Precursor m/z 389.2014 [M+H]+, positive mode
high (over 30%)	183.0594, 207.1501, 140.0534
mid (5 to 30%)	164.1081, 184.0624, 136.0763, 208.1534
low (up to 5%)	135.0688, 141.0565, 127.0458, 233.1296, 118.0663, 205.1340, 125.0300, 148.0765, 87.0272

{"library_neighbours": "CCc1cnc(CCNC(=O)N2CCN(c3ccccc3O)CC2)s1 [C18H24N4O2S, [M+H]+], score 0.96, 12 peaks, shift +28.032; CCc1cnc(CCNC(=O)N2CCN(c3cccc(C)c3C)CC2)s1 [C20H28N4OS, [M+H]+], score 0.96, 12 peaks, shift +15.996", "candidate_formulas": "C12H30ClFN8OS (+1.4 ppm), C20H28N4O2S (+2.1 ppm), C12H24N10O5 (+2.6 ppm), C14H28ClF3N6O (-6.2 ppm), C17H29F5N2S (-7.8 ppm); 85 CHNOPSFCl formulas within 10 ppm", "formula": "C20H28N4O2S", "fragments": "207.1501 C12H19N2O+, 183.0594 C8H11N2OS+, 140.0534 C7H10NS+", "groups": "aniline nitrogen, urea, benzene ring, piperazine, thiazole", "smiles": "CCOc1ccccc1N1CCN(C(=O)NCCc2ncc(CC)s2)CC1", "instrument": "Bruker timsTOF Pro 2", "collision_energy": "40 eV", "ccs": "202.7"}
